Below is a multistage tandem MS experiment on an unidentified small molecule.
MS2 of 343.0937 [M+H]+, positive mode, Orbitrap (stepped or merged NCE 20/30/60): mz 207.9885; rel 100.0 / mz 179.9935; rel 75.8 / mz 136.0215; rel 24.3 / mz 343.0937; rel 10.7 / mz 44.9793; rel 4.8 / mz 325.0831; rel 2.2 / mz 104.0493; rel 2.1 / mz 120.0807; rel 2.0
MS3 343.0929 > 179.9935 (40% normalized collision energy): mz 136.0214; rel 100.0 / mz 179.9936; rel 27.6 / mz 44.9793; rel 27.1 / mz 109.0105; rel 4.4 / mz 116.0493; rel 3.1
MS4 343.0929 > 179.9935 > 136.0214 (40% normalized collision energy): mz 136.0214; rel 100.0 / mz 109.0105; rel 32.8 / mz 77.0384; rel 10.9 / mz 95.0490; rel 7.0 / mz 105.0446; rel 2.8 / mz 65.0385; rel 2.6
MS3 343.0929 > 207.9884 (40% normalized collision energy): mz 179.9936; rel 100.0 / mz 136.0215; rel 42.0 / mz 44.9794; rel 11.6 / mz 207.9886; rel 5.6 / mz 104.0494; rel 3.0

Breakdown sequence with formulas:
C18H19N2OS2+ -(C10H13NO)-> C8H6NS2+ -(CS)-> C7H6NS+
C18H19N2OS2+ -(C9H13N)-> C9H6NOS2+
Which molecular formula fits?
C18H18N2OS2
Enter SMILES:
CCc1cccc(C)c1NC(=O)CSc1nc2ccccc2s1
